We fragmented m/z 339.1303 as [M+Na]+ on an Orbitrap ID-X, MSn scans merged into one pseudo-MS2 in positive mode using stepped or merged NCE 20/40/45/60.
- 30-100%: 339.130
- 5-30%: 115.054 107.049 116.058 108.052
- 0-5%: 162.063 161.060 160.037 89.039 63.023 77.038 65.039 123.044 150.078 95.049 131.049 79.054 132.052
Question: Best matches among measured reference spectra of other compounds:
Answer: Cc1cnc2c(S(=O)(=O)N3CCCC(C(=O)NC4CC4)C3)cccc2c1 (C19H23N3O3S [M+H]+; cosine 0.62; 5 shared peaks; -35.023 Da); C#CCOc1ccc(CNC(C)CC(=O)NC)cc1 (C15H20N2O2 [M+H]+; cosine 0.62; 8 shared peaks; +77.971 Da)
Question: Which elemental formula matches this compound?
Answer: C17H20N2O4
Question: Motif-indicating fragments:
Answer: 77.038 = phenyl
Question: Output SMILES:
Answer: Cc1ccccc1OCC(=O)NCCCNC(=O)c1ccco1
